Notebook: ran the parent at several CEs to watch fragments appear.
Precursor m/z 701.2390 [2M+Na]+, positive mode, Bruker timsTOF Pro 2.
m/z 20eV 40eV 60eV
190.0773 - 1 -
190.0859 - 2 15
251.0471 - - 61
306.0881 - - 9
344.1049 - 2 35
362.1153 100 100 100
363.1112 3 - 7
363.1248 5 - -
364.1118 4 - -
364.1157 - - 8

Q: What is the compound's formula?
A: C15H21N3O4S
Q: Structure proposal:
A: CCC(=O)N1CCCCC1C(=O)Nc1nc(CC(=O)OC)cs1
